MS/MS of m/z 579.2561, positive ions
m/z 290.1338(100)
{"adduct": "[2M+H]+", "neutral_mass": "289.1249", "formula": "C15H19N3OS", "precursor_ion": "C30H39N6O2S2+", "fragments": "290.1338 C15H20N3OS+", "instrument": "Bruker timsTOF Pro 2", "collision_energy": "20 eV", "ccs": "250.8"}
